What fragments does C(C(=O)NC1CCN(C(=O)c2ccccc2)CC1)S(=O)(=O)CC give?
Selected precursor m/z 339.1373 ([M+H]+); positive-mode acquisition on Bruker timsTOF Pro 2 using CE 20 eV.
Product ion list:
strong (>30%): 105.0337 339.1377
medium (5-30%): 182.0388 188.1079
weak (<5%): 77.0384 84.0806 154.0440 217.1015
